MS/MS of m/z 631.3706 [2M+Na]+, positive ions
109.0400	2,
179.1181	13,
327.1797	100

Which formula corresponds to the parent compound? C16H24N4O2
MS2 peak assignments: 327.1797 C16H24N4NaO2+, 179.1181 C10H15N2O+
Compound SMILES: CCC(CC)n1nc(C(=O)N(C)Cc2cc(C)on2)cc1C
Proposed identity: N,5-dimethyl-N-[(5-methyl-1,2-oxazol-3-yl)methyl]-1-(pentan-3-yl)-1H-pyrazole-3-carboxamide
MS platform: Bruker timsTOF Pro 2
Which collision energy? stepped 20/40/60 eV
Collision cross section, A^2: 254.0
